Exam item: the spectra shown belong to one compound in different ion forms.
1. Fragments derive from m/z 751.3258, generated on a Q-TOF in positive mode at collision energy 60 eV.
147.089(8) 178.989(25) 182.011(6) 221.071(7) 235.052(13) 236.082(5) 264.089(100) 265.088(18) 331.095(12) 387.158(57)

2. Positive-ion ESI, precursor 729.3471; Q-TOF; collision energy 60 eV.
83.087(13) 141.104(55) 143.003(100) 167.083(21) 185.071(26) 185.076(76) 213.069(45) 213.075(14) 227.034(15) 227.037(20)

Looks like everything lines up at 364.1683 from 751.3258 as [2M+Na]+; 364.1699 from 729.3471 as [2M+H]+ neutral.
Formula: C16H24N6O2S
Fragments: from the [2M+H]+ precursor, 213.069 C9H13N2O2S+; 143.003 C3H3N4OS+; 141.104 C7H13N2O+; 83.087 C6H11+
Name: N-(3-tert-butyl-1,2-oxazol-5-yl)-2-[(1-cyclohexyl-1H-1,2,3,4-tetrazol-5-yl)sulfanyl]acetamide
Smiles: CC(C)(C)c1cc(NC(=O)CSc2nnnn2C2CCCCC2)on1
